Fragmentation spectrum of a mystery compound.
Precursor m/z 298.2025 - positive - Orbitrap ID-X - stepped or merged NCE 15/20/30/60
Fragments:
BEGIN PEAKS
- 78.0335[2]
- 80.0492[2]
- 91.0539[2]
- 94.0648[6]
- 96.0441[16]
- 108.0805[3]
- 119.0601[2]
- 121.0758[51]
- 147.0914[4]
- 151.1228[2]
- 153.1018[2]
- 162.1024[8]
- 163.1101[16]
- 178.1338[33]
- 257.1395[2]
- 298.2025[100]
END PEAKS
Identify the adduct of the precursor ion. [M+H]+
MolecularFormula: C17H23N5
Structure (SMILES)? c1(N2CCN(c3nc(CC)cc(CC)n3)CC2)ccccn1
